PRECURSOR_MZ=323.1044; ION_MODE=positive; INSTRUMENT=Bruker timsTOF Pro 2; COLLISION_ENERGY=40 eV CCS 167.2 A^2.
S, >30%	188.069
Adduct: [M+H]+. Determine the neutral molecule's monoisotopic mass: 322.0963. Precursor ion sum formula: C13H18F3N2O2S+. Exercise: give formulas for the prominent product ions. 188.069 C9H9F3N+. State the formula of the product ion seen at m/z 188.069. C9H9F3N+. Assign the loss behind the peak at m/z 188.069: C4H9NO2S. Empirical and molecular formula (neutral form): C13H17F3N2O2S. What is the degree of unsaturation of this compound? 5. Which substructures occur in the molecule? aniline nitrogen; sulfonamide; benzene ring; piperazine; trifluoromethyl. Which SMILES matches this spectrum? CCS(=O)(=O)N1CCN(c2cccc(C(F)(F)F)c2)CC1.
